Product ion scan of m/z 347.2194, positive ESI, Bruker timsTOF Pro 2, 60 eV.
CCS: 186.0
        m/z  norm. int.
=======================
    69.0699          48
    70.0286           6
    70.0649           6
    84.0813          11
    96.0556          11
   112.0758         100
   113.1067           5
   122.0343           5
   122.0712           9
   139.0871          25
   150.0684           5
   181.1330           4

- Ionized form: [M+H]+
- Neutral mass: 346.2117
- Interpreted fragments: 139.0871 C7H11N2O+, 112.0758 C6H10NO+, 96.0556 C4H6N3+, 84.0813 C5H10N+, 69.0699 C5H9+
- What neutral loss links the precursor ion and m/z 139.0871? C10H16N4O
- Write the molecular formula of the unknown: C17H26N6O2
- Unsaturation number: 8
- Tentative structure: c1ccnc(NC(=O)C(C)N2CCN(C(=O)N3CCCCC3)CC2)n1
